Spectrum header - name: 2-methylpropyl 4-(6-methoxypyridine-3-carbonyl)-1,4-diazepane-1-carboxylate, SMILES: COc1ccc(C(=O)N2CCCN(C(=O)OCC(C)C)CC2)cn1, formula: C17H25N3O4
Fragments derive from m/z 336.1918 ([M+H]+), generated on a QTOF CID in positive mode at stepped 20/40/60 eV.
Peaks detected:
{80.0499, 2}|{93.0214, 3}|{95.0132, 10}|{108.0448, 10}|{127.0870, 5}|{136.0398, 100}|{236.1398, 5}|{262.1191, 4}|{280.1295, 7}|{336.1923, 14}
